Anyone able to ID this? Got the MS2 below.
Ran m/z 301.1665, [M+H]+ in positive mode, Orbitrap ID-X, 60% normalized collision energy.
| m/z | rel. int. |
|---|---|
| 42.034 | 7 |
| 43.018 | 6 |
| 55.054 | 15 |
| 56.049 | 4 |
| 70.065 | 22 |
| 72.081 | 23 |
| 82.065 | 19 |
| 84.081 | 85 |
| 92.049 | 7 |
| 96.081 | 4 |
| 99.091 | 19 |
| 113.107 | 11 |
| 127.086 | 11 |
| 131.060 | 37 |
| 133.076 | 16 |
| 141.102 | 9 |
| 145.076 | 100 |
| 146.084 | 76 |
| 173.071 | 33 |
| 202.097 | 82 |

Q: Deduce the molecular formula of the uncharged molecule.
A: C16H20N4O2
Q: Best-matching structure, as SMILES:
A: Cc1nc2ccccc2n1CC(=O)N1CC(=O)NCC1(C)C
